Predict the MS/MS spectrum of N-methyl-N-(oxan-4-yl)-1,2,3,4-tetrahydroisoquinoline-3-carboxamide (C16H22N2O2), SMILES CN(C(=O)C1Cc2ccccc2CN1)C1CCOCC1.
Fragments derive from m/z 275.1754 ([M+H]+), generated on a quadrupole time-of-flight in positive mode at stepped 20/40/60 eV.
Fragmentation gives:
103.0546	0.033
105.0707	0.059
115.0551	0.067
116.1077	0.085
117.0580	0.097
130.0661	0.418
132.0818	1.000
275.1752	0.079
CCS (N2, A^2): 167.9
